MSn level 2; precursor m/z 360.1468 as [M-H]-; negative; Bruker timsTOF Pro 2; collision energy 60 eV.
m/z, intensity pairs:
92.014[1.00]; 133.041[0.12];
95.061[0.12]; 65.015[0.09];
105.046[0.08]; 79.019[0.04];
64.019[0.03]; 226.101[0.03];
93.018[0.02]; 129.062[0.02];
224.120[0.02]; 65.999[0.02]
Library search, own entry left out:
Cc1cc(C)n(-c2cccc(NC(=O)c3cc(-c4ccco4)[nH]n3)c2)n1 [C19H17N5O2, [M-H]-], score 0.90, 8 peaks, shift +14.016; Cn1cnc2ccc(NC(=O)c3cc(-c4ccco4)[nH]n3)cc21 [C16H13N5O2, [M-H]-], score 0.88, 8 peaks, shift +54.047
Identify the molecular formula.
C20H19N5O2
Precursor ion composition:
C20H18N5O2-
Assigned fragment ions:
133.041 C7H5N2O-, 95.061 C5H7N2-, 65.015 C3HN2-
Please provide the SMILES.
Cc1ncn(Cc2cccc(NC(=O)c3cc(-c4ccco4)[nH]n3)c2)c1C
